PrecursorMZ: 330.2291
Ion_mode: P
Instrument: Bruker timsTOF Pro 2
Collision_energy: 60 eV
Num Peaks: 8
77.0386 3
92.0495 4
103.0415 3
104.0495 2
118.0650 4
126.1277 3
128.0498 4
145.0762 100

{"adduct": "[M+H]+", "neutral_mass": "329.2216", "formula": "C18H27N5O", "smiles": "CN1CCC(CCNC(=O)NCc2nc3ccccc3n2C)CC1", "name": "3-[(1-methyl-1H-1,3-benzodiazol-2-yl)methyl]-1-[2-(1-methylpiperidin-4-yl)ethyl]urea"}
